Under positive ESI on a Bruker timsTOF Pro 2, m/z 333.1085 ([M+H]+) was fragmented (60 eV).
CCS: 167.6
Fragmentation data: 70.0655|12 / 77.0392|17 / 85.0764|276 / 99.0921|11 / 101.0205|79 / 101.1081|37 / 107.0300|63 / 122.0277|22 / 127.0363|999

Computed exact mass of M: 332.1006. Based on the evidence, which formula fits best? C14H18F2N2O3S. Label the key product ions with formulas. 127.0363 C7H5F2+, 101.1081 C5H13N2+. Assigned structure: CC1CN(C(=O)Cc2cc(F)ccc2F)CCN1S(C)(=O)=O.
